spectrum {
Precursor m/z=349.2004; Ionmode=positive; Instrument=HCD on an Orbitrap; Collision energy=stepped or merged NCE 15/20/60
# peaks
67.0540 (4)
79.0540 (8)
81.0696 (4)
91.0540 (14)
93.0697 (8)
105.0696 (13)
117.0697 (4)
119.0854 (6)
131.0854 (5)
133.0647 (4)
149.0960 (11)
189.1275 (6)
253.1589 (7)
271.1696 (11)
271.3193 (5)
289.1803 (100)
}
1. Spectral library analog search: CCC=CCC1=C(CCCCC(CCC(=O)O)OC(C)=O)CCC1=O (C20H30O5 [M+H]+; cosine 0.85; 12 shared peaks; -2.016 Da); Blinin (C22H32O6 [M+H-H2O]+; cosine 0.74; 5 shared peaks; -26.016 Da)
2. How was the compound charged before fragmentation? [M+H]+
3. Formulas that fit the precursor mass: C10H26F2N6O5 (-0.4 ppm), C20H28O5 (-1.6 ppm), C16H24F4N4 (-1.7 ppm), C21H29FOS (+2.3 ppm), C13H25F5N4O (-5.0 ppm); 16 CHNOPSFCl formulas within 5 ppm
4. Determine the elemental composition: C20H28O5
5. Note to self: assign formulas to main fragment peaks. 289.1803 C18H25O3+, 105.0696 C8H9+, 91.0540 C7H7+
6. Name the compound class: Lipids and lipid-like molecules > Fatty Acyls > Eicosanoids
7. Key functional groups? ester; lactone; ketone
8. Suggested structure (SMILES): CCC=CCC1C(=O)C=CC1(CCCCC1CCC(=O)O1)OC(C)=O
